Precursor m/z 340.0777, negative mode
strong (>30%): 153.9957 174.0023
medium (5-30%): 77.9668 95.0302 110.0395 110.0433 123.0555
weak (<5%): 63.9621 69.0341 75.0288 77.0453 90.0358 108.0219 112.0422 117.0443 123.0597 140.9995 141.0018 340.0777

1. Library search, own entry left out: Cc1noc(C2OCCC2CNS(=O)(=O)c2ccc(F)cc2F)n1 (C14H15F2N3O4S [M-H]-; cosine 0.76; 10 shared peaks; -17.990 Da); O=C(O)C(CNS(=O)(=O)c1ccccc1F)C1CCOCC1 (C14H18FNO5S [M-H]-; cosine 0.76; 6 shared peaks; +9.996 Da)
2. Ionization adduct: [M-H]-
3. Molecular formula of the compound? C14H16FN3O4S
4. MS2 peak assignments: 123.0555 C6H7N2O-; 95.0302 C6H4F-; 77.9668 NO2S-
5. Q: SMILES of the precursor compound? S(=O)(=O)(NCC1CCOC1c1nc(C)no1)c1ccccc1F
6. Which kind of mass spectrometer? Bruker timsTOF Pro 2
7. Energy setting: 40 eV
8. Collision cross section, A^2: 178.1
